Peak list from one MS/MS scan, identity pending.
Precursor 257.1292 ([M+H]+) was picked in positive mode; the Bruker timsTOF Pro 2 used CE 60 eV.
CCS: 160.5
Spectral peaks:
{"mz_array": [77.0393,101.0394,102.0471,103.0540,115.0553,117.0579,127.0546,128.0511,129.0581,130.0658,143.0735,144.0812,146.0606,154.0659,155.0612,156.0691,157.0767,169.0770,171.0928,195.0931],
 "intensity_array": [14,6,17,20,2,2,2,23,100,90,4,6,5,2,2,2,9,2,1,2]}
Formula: C15H16N2O2
Smiles: CC1(O)CCN(C(=O)c2ccnc3ccccc23)C1
